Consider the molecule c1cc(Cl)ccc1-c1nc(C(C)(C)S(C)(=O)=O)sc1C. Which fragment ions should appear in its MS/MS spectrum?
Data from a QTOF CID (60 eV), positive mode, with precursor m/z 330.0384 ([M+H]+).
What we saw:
- large (30-100%): 147.027 148.035 149.020 236.030 250.046
- medium (5-30%): 103.055 115.055 139.032 167.980 180.988 181.996 183.004 200.053 210.015
- small (0-5%): 125.016 214.069 215.076 234.015
CCS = 173.5
